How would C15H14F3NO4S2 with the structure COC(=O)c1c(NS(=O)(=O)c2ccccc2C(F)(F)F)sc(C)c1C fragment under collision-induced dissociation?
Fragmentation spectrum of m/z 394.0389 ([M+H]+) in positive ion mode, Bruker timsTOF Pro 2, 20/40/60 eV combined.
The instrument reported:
msms:
  - [80.0502, 24]
  - [98.0187, 30]
  - [124.0214, 23]
  - [125.0299, 144]
  - [126.0379, 32]
  - [127.0455, 21]
  - [138.0009, 86]
  - [145.0267, 631]
  - [153.0253, 999]
  - [184.0438, 26]
  - [185.0512, 1000]
  - [192.9939, 21]
  - [208.9885, 104]
  - [362.0136, 233]
  - [394.0395, 492]
